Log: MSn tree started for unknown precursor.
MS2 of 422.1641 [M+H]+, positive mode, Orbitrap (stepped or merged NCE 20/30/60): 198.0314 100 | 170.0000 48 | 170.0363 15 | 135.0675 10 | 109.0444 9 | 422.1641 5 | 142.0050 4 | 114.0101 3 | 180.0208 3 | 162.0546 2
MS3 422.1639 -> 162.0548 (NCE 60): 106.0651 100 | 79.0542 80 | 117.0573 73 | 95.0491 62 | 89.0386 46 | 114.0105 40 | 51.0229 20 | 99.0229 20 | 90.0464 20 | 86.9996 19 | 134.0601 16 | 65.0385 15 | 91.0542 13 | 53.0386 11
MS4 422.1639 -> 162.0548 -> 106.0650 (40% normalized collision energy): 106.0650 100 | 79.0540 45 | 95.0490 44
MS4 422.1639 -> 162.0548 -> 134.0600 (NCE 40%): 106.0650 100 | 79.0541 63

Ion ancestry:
C21H26ClFN3O3+ -(C12H18ClFN2O)-> C9H8NO2+ -(C2O2)-> C7H8N+
C21H26ClFN3O3+ -(C12H18ClFN2O)-> C9H8NO2+ -(CO)-> C8H8NO+
1. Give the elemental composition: C21H25ClFN3O3
2. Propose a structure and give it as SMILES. CCOc1cc(N)c(Cl)cc1C(=O)NCC1CN(Cc2ccc(F)cc2)CCO1
3. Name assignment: Mosapride
